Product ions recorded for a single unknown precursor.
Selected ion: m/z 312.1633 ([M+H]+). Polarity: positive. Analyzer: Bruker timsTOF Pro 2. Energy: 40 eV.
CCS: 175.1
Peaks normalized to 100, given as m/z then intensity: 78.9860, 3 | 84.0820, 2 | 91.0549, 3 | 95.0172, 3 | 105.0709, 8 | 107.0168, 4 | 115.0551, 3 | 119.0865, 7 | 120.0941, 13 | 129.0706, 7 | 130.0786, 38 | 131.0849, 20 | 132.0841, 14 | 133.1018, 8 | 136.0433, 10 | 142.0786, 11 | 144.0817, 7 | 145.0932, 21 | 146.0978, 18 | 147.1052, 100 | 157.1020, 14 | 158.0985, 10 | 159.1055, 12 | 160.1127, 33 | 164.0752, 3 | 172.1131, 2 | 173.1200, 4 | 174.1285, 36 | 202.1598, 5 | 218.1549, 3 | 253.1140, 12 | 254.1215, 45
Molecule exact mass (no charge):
311.1555
What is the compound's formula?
C16H25NO3S
Predicted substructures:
tertiary amine; benzene ring; morpholine
Elucidated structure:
Cc1ccc(C)c(C2CN(CCS(C)(=O)=O)C(C)CO2)c1
Identity:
2-(2,5-dimethylphenyl)-4-(2-methanesulfonylethyl)-5-methylmorpholine
